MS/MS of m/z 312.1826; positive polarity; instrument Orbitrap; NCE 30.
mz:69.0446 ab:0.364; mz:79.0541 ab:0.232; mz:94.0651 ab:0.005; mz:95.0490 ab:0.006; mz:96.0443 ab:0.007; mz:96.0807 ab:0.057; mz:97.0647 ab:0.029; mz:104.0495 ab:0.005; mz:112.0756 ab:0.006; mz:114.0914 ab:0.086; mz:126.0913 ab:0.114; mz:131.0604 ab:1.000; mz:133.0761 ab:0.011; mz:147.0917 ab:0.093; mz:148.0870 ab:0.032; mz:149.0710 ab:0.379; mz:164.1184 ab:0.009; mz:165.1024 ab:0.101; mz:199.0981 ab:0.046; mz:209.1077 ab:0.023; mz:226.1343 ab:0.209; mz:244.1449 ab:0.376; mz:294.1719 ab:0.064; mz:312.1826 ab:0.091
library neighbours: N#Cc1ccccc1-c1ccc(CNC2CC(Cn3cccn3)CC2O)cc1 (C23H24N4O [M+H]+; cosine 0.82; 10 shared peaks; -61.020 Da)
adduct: [M+H]+
candidate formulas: C9H23ClFN9 (+1.4 ppm), C17H21N5O (+2.3 ppm), C15H26N3O2P (-3.0 ppm), C16H26ClN3O (-3.6 ppm), C17H29NS2 (+3.8 ppm); 10 CHNOPSFCl formulas within 5 ppm
formula: C17H21N5O
precursor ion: C17H22N5O+
fragments: 244.1449 C14H18N3O+, 149.0710 C8H9N2O+, 131.0604 C8H7N2+, 79.0541 C6H7+, 69.0446 C3H5N2+
smiles: OC1CC(Cn2cccn2)CC1NCc1cc2ccccn2n1
name: rac-(1R,2R)-4-[(1H-pyrazol-1-yl)methyl]-2-[({pyrazolo[1,5-a]pyridin-2-yl}methyl)amino]cyclopentan-1-ol
